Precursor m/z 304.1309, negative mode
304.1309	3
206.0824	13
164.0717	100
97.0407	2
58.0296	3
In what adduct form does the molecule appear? [M-H]-. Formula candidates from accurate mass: C15H25ClFNS (+0.5 ppm), C12H20FN3O5 (-1.7 ppm), C15H19N3O4 (+2.0 ppm), C13H21F2N3OS (+2.7 ppm), C13H24NO5P (-3.4 ppm); 15 CHNOPSFCl formulas within 5 ppm. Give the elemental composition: C15H19N3O4. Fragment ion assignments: 206.0824 C11H12NO3-, 164.0717 C9H10NO2-. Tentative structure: CCOC(=O)c1ccccc1NC(=O)CC1NCCNC1=O. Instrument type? Orbitrap ID-X. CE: NCE 30.
